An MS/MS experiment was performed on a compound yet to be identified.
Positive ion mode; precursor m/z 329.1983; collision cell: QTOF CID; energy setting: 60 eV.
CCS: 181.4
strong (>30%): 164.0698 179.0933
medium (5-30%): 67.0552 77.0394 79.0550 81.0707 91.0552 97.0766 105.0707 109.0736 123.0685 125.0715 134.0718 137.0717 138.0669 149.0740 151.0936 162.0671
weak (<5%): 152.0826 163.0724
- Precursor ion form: [M+H]+
- Which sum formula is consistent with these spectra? C18H24N4O2
- What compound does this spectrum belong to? N-{5,6-dimethyl-4-oxo-1H,4H,5H-pyrazolo[4,3-c]pyridin-3-yl}-2-(1-ethenylcyclohexyl)acetamide
- Structure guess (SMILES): C=CC1(CC(=O)Nc2n[nH]c3cc(C)n(C)c(=O)c23)CCCCC1
